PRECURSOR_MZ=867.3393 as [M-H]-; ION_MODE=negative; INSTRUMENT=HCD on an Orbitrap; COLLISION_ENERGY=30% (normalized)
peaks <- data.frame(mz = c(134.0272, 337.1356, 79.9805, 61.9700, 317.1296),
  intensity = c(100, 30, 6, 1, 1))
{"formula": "C40H52F4N6O9S", "smiles": "CCC1C2CN(C(=O)C(C(C)(C)C)NC(=O)OC3CC3CCCCC(F)(F)c3nc4ccc(OC)cc4nc3O2)C1C(=O)NC1(C(=O)NS(=O)(=O)C2(C)CC2)CC1C(F)F", "name": "Voxilaprevir"}
